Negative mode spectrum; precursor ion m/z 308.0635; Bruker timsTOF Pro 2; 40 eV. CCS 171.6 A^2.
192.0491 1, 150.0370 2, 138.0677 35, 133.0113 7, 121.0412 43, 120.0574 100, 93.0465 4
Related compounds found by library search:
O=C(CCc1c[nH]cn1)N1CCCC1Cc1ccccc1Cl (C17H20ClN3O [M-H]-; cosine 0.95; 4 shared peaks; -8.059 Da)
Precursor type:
[M-H]-
Uncharged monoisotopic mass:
309.0703
Possible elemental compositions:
C14H16ClN3OS (+1.7 ppm), C7H15F3N3O5P (+2.1 ppm), C7H13ClFN9S (+6.7 ppm), C9H10F3N5O4 (+7.4 ppm); 60 CHNOPSFCl formulas within 10 ppm
Top-ranked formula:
C14H16ClN3OS
Which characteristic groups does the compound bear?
amide, thiophene, imidazole, aryl chloride
What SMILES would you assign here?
O=C(CCc1c[nH]cn1)NC1CCCc2sc(Cl)cc21
Identify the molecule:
N-(2-chloro-4,5,6,7-tetrahydro-1-benzothiophen-4-yl)-3-(1H-imidazol-4-yl)propanamide
